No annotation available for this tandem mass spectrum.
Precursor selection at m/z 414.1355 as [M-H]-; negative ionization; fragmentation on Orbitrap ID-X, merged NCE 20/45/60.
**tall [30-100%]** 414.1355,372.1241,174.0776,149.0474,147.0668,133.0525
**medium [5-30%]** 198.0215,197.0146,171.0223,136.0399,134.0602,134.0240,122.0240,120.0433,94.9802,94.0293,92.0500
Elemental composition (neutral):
C18H21N7O3S
Enter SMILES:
CC(=O)Nc1ccc(S(=O)(=O)N2CCN(c3cnn4c(C)nnc4c3)CC2)cc1
What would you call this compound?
N-{4-[(4-{3-METHYL-[1,2,4]TRIAZOLO[4,3-B]PYRIDAZIN-7-YL}PIPERAZIN-1-YL)SULFONYL]PHENYL}ACETAMIDE
